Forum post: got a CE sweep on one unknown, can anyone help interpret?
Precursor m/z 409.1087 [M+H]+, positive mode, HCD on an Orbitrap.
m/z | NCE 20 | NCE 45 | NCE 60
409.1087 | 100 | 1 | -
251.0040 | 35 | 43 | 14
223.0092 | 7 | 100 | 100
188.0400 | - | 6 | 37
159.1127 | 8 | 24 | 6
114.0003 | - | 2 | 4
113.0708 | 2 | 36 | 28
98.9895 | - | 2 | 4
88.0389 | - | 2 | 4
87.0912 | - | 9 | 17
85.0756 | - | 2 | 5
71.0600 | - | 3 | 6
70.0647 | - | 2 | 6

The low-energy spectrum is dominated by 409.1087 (C18H22ClN4O3S+), the high-energy spectrum by 223.0092 (C10H8ClN2S+).
Formula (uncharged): C18H21ClN4O3S. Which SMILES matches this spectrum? CCOC(=O)N1CCN(C(=O)Cc2csc(Nc3cccc(Cl)c3)n2)CC1.
